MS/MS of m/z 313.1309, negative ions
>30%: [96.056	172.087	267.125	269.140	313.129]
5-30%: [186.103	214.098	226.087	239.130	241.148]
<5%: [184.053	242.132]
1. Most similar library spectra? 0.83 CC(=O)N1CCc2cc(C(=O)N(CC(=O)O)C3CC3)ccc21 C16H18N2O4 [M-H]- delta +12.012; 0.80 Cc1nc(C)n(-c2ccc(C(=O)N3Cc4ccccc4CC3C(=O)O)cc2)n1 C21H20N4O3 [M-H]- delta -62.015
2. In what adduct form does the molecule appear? [M-H]-
3. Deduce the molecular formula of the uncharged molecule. C16H18N4O3
4. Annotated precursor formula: C16H17N4O3-
5. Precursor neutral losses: CO2 (carbon dioxide) to 269.140; CH2O2 (formic acid (or H2O + CO)) to 267.125
6. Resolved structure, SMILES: Cc1nc(C)n(-c2ccc(C(=O)N(CC(=O)O)C3CC3)cc2)n1
7. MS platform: Bruker timsTOF Pro 2
8. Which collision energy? stepped 20/40/60 eV
9. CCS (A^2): 190.4
